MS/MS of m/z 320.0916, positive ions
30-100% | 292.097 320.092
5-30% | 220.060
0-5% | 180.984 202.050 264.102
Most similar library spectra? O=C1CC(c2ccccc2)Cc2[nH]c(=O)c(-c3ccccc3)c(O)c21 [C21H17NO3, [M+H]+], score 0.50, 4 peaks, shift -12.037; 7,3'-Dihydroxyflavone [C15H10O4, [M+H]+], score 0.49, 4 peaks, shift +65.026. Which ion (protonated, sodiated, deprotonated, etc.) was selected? [M+H]+. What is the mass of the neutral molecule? 319.0845. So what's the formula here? C19H13NO4. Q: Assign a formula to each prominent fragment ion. 292.097 C18H14NO3+. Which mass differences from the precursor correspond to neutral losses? CO (carbon monoxide) to 292.097. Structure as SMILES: Cn1c(=O)c2c(O)c(-c3ccccc3)c(=O)oc2c2ccccc21. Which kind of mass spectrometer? Orbitrap ID-X. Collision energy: 20% (normalized).
